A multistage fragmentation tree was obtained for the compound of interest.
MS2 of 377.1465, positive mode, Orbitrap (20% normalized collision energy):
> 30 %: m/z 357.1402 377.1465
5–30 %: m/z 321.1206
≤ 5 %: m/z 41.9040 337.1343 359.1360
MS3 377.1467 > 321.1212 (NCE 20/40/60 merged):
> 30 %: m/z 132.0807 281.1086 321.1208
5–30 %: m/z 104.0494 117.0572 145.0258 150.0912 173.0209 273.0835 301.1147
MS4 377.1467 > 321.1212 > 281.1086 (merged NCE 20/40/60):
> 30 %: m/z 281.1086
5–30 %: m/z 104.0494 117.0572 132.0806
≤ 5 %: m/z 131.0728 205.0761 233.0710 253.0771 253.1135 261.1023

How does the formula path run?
C20H20F3N2O2+ -(C3H4O)-> C17H16F3N2O+ -(F2H2)-> C17H14FN2O+
Adduct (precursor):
[M+H]+
Top-ranked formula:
C20H19F3N2O2
Putative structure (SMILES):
N(C(=O)c1ccccc1C(F)(F)F)c1ccc2c(c1)N(C(=O)CC)CCC2
